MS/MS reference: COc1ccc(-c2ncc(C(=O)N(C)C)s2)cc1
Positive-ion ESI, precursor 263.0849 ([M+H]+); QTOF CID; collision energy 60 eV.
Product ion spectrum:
{"peak_list": {"72.045": [40, "C3H6NO+"], "91.043": 20, "104.050": 19, "108.003": 50, "133.053": 15, "134.061": 19, "135.998": 44, "148.022": [100, "C8H6NS+"], "149.029": [37, "C8H7NS+"], "151.022": 47, "163.046": [14, "C9H9NS+"], "176.017": [18, "C9H6NOS+"]}}
